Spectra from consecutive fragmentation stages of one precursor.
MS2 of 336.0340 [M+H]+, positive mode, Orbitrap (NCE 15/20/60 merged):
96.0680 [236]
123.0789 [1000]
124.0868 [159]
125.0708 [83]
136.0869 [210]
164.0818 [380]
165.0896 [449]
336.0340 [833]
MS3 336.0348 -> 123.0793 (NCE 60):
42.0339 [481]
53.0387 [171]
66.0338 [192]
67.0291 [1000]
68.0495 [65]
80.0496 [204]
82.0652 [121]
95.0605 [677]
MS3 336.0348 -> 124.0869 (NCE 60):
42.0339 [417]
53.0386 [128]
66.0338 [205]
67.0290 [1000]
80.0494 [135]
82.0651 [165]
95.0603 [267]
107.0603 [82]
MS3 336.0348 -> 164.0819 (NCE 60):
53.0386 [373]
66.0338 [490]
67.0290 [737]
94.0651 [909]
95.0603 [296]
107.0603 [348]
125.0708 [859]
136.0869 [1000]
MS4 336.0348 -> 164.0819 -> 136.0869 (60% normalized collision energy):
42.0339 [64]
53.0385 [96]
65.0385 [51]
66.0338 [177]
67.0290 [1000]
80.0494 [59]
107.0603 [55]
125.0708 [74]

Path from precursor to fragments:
C14H15BrN3O2+ -(C8H6BrO2)-> C6H9N3+
C14H15BrN3O2+ -(C8H5BrO2)-> C6H10N3+
C14H15BrN3O2+ -(C6H5BrO)-> C8H10N3O+ -(CO)-> C7H10N3+
Formula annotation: C14H14BrN3O2. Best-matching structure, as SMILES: Cc1cc(C)nc(NC(=O)COc2ccc(Br)cc2)n1.
